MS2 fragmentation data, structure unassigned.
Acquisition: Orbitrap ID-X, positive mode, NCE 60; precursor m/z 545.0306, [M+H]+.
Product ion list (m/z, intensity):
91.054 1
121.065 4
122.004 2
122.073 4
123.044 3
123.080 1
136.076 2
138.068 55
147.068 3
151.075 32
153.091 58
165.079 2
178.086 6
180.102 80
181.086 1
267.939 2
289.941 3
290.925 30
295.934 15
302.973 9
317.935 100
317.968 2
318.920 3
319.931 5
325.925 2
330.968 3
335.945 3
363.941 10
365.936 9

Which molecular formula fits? C23H17Cl2F3N2O4S. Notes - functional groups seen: amide, methoxy, benzene ring, pyridine, trifluoromethyl, aryl chloride. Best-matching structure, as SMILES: COc1cc2c(cc1OC)CN(C(=O)c1c(Sc3c(Cl)cccc3Cl)cc(C(F)(F)F)[nH]c1=O)C2.
